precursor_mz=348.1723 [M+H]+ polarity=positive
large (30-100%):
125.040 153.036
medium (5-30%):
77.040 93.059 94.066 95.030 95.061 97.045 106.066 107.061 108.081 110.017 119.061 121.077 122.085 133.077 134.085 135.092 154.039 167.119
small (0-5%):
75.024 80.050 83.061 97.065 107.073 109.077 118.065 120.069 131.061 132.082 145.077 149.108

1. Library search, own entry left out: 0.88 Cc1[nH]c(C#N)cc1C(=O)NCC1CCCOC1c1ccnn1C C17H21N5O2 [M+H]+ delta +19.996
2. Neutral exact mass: 347.1645
3. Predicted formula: C18H22FN3O3
4. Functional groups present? amide, methoxy, benzene ring, pyrazole, aryl fluoride
5. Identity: 2-fluoro-3-methoxy-N-{[(2R,3S)-2-(1-methyl-1H-pyrazol-5-yl)oxan-3-yl]methyl}benzamide
6. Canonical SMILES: COc1cccc(C(=O)NCC2CCCOC2c2ccnn2C)c1F
7. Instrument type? Bruker timsTOF Pro 2
8. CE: 60 eV
9. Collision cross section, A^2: 180.9
